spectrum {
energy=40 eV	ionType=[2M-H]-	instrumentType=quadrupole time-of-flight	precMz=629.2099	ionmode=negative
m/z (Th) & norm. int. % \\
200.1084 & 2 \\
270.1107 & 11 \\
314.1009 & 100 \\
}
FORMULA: C15H16F3NO3
FRAGMENTS: 314.1009 C15H15F3NO3-, 270.1107 C14H15F3NO-
NAME: 2-(N-methyl-1-{2-[2-(trifluoromethyl)phenyl]cyclopropyl}formamido)propanoic acid
SMILES: CC(C(=O)O)N(C)C(=O)C1CC1c1ccccc1C(F)(F)F
